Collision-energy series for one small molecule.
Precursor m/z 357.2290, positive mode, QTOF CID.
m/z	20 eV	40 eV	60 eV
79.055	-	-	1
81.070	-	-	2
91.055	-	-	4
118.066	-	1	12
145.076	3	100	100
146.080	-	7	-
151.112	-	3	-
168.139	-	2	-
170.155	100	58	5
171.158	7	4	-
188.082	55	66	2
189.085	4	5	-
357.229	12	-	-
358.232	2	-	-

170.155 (C10H20NO+) is most intense at low collision energy but is overtaken by 145.076 (C9H9N2+) at high collision energy.
Question: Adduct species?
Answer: [M+H]+
Question: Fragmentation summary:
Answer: 188.082 C10H10N3O+; 170.155 C10H20NO+; 145.076 C9H9N2+; 118.066 C8H8N+
Question: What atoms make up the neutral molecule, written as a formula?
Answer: C20H28N4O2
Question: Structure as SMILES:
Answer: Cc1cccc2[nH]c(CNC(=O)N3CCCC(C4CCCCO4)C3)nc12
